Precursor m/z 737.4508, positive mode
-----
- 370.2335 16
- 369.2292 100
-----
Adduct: [2M+H]+. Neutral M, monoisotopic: 368.2212. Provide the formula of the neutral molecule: C21H28N4O2. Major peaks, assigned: 369.2292 C21H29N4O2+. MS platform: Bruker timsTOF Pro 2. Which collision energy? 20 eV. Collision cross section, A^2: 289.9.
